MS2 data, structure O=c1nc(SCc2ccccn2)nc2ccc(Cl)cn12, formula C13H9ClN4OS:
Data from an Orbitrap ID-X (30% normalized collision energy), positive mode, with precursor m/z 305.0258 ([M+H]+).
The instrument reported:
| m/z | rel. int. | ion |
|---|---|---|
| 262.0197 | 100 |  |
| 185.9885 | 73 | C6H5ClN3S+ |
| 124.0213 | 56 | C6H6NS+ |
| 305.0256 | 24 | C13H10ClN4OS+ |
| 120.0442 | 20 |  |
| 277.0307 | 18 | C12H10ClN4S+ |
| 110.0599 | 15 |  |
| 203.0369 | 13 |  |
| 152.0163 | 12 |  |
| 122.0057 | 11 | C6H4NS+ |
| 287.9993 | 11 | C13H7ClN3OS+ |
| 260.0041 | 6 |  |
| 129.0212 | 5 |  |
| 229.0401 | 4 |  |
| 151.0323 | 4 |  |
